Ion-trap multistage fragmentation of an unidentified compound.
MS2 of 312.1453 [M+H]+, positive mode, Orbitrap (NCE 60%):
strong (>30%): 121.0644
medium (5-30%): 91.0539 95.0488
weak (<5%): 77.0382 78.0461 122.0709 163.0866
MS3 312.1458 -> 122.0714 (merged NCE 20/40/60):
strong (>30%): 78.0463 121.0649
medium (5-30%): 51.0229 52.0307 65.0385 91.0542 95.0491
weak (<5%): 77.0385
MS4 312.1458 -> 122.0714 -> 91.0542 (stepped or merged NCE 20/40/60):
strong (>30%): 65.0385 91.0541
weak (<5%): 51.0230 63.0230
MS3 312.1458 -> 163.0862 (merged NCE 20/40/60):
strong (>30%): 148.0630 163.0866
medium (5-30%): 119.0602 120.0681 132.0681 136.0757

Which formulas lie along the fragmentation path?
C16H18N5O2+ -(C10H10N2O2)-> C6H8N3+
C16H18N5O2+ -(C7H7N3O)-> C9H11N2O+
Chemical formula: C16H17N5O2
Which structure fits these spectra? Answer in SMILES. COc1ccc(Cc2noc(C3CCc4ncnn4C3)n2)cc1
Which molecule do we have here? 3-[(4-methoxyphenyl)methyl]-5-{5H,6H,7H,8H-[1,2,4]triazolo[1,5-a]pyridin-6-yl}-1,2,4-oxadiazole
